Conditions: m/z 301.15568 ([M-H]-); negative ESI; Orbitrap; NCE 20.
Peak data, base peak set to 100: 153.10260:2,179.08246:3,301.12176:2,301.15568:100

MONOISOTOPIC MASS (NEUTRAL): 302.1630. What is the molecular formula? C17H22N2O3. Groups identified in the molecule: amide; ketone; methoxy; benzene ring. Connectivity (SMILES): COc1ccc(CC(=O)NNC2=CC(=O)CC(C)(C)C2)cc1. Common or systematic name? N'-(5,5-dimethyl-3-oxo-1-cyclohexen-1-yl)-2-(4-methoxyphenyl)acetohydrazide.
